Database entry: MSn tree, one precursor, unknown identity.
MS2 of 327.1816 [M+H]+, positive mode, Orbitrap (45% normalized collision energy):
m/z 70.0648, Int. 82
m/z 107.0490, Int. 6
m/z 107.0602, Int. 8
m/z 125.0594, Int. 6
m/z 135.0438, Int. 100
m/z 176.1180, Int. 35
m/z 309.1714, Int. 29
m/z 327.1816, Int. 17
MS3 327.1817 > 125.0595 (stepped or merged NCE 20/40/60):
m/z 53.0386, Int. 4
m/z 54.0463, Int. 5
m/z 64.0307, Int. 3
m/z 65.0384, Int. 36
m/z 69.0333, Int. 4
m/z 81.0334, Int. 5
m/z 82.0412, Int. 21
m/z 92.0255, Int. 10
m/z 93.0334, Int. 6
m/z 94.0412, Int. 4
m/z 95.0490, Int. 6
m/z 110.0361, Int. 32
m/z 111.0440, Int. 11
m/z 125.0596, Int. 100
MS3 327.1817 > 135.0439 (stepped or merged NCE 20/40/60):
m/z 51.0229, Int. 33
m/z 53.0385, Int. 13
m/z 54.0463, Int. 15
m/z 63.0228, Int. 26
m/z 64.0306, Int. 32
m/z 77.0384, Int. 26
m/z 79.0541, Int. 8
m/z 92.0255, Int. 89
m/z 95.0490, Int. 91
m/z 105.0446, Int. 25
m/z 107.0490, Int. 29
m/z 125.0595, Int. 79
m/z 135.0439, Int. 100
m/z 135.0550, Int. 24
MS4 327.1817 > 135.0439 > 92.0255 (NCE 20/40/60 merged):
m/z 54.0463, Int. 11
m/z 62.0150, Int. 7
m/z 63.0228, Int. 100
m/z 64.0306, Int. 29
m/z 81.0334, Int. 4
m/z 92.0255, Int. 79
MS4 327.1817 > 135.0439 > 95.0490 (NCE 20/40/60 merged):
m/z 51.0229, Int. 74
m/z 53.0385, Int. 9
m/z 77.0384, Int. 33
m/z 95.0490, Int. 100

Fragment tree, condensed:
C18H23N4O2+ -(C10H16N4)-> C8H7O2+ -(C2H3O)-> C6H4O+
C18H23N4O2+ -(C10H16N4)-> C8H7O2+ -(C2O)-> C6H7O+
FORMULA	C18H22N4O2
SMILES	COc1cccc(C(=O)NCc2nc(C)cc(N3CCCC3)n2)c1
